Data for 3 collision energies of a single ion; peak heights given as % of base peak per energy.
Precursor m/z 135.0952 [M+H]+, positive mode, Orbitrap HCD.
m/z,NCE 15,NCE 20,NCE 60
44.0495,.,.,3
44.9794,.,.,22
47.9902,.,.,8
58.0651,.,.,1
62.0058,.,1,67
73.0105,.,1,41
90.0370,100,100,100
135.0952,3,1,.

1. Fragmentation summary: 90.0370 C3H8NS+, 73.0105 C3H5S+, 44.9794 CHS+
2. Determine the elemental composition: C5H14N2S
3. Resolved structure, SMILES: NCCCNCCS
